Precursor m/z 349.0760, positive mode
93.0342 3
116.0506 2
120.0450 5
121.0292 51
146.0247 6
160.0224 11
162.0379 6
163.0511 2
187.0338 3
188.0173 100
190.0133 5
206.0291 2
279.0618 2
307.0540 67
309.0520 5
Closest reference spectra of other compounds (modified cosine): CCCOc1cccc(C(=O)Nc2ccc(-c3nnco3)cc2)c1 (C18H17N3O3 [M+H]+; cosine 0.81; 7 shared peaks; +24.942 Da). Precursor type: [M+H]+. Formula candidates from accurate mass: C18H12N4O2S (+1.8 ppm), C9H19Cl2FN6OS (-4.3 ppm), C20H13ClN2O2 (+6.2 ppm), C13H10F2N8S (-8.6 ppm); 118 CHNOPSFCl formulas within 10 ppm. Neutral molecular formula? C18H12N4O2S. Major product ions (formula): 188.0173 C10H6NOS+; 187.0338 C10H7N2S+; 162.0379 C9H8NS+; 160.0224 C9H6NS+; 120.0450 C7H6NO+. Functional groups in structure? amide, benzene ring, thiazole. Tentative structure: C(=O)(Nc1ccc(-c2nnco2)cc1)c1csc(-c2ccccc2)n1. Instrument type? Bruker timsTOF Pro 2. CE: 40 eV. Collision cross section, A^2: 189.2.
